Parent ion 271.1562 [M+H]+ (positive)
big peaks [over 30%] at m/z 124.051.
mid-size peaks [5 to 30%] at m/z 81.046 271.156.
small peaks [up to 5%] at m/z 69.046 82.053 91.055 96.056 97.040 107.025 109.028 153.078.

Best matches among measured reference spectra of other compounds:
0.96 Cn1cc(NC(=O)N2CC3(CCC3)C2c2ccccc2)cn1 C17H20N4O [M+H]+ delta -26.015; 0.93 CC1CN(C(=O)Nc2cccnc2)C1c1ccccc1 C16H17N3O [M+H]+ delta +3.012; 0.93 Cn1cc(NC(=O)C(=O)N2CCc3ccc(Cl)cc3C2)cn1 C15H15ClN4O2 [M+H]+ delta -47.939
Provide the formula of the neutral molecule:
C15H18N4O
Which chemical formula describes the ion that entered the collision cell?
C15H19N4O+
Fragment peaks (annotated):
124.051 C5H6N3O+; 91.055 C7H7+; 81.046 C4H5N2+
Total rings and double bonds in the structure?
9
Common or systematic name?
3-methyl-N-(1-methyl-1H-pyrazol-4-yl)-2-phenylazetidine-1-carboxamide
Resolved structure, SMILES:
CC1CN(C(=O)Nc2cnn(C)c2)C1c1ccccc1
Instrument:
Bruker timsTOF Pro 2
Energy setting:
stepped 20/40/60 eV
Collision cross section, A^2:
170.5
